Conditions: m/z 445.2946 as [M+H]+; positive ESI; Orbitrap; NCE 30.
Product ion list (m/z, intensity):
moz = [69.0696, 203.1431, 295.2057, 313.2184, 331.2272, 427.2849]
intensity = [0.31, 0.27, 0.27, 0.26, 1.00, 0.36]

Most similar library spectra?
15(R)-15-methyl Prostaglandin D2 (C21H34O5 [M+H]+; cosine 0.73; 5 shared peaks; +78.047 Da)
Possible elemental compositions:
C27H40O5 (-0.6 ppm), C19H42ClFN4O4 (-1.2 ppm), C20H37F5N4O (-3.2 ppm); 31 CHNOPSFCl formulas within 5 ppm
Anyone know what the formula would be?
C27H40O5
Pathway/superclass/class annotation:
Terpenoids / Steroids
Structural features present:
ketone; alcohol; steroid-type tetracycle
Molecular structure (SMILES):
CC1CCC2(OC1)OC1CC3C4CCC5CC(O)C(O)CC5(C)C4=CC(=O)C3(C)C1C2C
Which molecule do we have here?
9(11)-Dehydromanogenin
Source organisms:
Agave vivipara, Agave cantala
